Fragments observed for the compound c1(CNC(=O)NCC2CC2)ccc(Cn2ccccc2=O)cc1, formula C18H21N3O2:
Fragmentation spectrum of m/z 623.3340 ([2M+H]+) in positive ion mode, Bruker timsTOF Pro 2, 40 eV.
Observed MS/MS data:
{"mzs": [217.1340,312.1697,198.0917,215.1187,120.0815,163.0860,241.0975],
 "intensities": [1000,146,93,73,60,38,37]}
Collision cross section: 237.5
